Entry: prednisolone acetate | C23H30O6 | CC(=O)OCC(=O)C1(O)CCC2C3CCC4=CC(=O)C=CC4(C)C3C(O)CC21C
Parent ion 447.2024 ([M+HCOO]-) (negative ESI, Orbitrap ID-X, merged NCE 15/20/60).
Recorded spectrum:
44.9978 69 CHO2-
59.0134 100 C2H3O2-
99.0083 3 C4H3O3-
101.0240 3 C4H5O3-
125.0601 4 C7H9O2-
172.0523 2 C11H8O2-
187.0757 3 C12H11O2-
280.1095 5 C18H16O3-
295.1330 5 C19H19O3-
329.1747 12 C20H25O4-
341.1746 3 C21H25O4-
371.1852 5 C22H27O5-
383.1853 2 C23H27O5-
401.1958 46 C23H29O6-
447.2015 7
